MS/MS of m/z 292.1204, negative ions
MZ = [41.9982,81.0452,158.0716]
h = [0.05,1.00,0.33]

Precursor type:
[M-H]-
Possible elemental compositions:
C16H15N5O (+0.1 ppm), C8H16F5N5O (+0.6 ppm), C10H20ClF4N3 (-1.7 ppm), C13H24FNOS2 (-2.2 ppm); 11 CHNOPSFCl formulas within 5 ppm
MolecularFormula:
C16H15N5O
Give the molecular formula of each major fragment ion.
81.0452 C4H5N2-, 41.9982 CNO-
What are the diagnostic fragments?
41.9982 = cyanate
Enter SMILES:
Cc1nccn1-c1ccc(CNC(=O)c2cccnc2)cn1
MS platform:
Orbitrap ID-X
Collision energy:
60% (normalized)
